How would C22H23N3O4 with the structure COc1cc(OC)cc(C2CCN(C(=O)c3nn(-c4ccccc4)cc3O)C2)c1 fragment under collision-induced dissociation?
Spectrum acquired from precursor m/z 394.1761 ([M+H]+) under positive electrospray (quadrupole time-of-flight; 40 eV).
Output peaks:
strong (>30%): 187.051 [C10H7N2O2+]
medium (5-30%): 179.108 [C11H15O2+] 191.108 [C12H15O2+] 208.134 [C12H18NO2+]
weak (<5%): 104.050
Collision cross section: 201.6
